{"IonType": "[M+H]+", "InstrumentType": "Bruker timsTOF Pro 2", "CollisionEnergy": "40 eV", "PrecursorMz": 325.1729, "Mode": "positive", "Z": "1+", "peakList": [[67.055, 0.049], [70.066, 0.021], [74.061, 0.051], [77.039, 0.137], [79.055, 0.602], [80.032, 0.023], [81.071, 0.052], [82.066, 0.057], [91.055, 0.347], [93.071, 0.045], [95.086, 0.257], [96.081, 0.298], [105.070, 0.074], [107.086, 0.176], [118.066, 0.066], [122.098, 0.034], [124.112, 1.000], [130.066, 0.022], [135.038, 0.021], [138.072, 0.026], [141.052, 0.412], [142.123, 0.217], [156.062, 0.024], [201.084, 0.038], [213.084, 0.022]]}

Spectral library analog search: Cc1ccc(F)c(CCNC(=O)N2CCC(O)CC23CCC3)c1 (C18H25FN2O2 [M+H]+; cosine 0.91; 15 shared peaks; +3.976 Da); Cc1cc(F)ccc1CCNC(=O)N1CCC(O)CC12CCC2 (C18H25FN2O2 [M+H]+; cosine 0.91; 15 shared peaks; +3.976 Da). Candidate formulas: C14H23F3N2O3 (-1.4 ppm), C17H22F2N2O2 (+2.1 ppm), C22H25Cl (+3.5 ppm), C12H23ClF2N6 (+4.8 ppm), C11H25ClN6O3 (-6.3 ppm); 31 CHNOPSFCl formulas within 10 ppm. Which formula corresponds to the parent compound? C17H22F2N2O2. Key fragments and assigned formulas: 142.123 C8H16NO+; 141.052 C8H7F2+; 124.112 C8H14N+; 118.066 C8H8N+; 105.070 C8H9+; 96.081 C6H10N+; 95.086 C7H11+; 91.055 C7H7+. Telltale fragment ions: 91.055 = benzyl/tropylium. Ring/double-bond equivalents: 7. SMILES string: O=C(NC(c1ccccc1)C(F)F)N1CCC(O)CC12CCC2. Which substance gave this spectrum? N-(2,2-difluoro-1-phenylethyl)-8-hydroxy-5-azaspiro[3.5]nonane-5-carboxamide.
